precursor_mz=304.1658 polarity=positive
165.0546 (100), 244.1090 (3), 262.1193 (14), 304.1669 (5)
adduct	[M+H]+
formula	C16H21N3O3
fragments	262.1193 C13H16N3O3+, 165.0546 C9H9O3+
smiles	COc1ccc(OC)c(C(=O)Nc2cc(C)nn2C(C)C)c1
instrument	Orbitrap ID-X
collision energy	NCE 30%
